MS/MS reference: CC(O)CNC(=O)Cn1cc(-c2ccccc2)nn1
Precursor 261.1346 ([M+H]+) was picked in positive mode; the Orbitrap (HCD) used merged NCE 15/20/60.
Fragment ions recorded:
above 30% of base peak: [58.065 [C3H8N+] 261.134 [C13H17N4O2+]]
5-30%: [42.034 [C2H4N+] 60.044 [C2H6NO+] 91.054 130.065 132.080 215.118]
